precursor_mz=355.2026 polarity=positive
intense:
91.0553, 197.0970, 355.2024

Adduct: [M+H]+
Candidate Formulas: C21H26N2O3 (+2.8 ppm), C13H31ClN6OS (-4.3 ppm), C17H32ClFO4 (-5.6 ppm), C10H26N8O6 (-6.2 ppm), C18H30N2O3S (-6.7 ppm); 44 CHNOPSFCl formulas within 10 ppm
Formula: C21H26N2O3
Precursor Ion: C21H27N2O3+
Fragments: 197.0970 C14H13O+; 91.0553 C7H7+
Groups: amide; alcohol; tertiary amine; benzene ring; piperidine
Name: 2-(1-{[4-(benzyloxy)phenyl]methyl}-3-hydroxypiperidin-3-yl)acetamide
Smiles: C1(O)(CC(N)=O)CCCN(Cc2ccc(OCc3ccccc3)cc2)C1
Instrument: Bruker timsTOF Pro 2
Collision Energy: 20 eV
Ccs: 192.1
